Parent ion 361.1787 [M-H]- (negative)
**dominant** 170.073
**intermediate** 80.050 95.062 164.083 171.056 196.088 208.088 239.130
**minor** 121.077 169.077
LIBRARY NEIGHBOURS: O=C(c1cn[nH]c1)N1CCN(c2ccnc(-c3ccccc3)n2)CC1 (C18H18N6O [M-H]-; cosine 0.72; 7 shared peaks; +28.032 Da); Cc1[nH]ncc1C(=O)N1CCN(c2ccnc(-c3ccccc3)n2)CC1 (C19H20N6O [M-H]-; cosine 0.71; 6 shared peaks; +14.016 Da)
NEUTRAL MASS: 362.1855
FORMULA: C20H22N6O
FRAGMENTS: 208.088 C13H10N3-; 170.073 C10H8N3-; 164.083 C8H10N3O-; 95.062 C5H7N2-; 80.050 C5H6N-
SMILES: Cc1[nH]nc(C(=O)N2CCN(c3ccnc(-c4ccccc4)n3)CC2)c1C
INSTRUMENT: Bruker timsTOF Pro 2
COLLISION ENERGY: 40 eV
CCS: 200.8
